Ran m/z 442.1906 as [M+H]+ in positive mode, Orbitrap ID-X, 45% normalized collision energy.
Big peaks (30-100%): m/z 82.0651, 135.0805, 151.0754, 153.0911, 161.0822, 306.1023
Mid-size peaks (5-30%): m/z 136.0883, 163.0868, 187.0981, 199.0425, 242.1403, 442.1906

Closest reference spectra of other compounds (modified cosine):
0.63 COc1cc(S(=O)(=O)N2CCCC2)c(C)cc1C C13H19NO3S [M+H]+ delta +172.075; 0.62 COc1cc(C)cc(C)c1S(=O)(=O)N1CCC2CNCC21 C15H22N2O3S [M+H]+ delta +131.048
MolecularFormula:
C22H27N5O3S
SMILES:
COc1cc(C)c(S(=O)(=O)N2CCC(c3nnc4ccc(C5CC5)nn34)CC2)cc1C
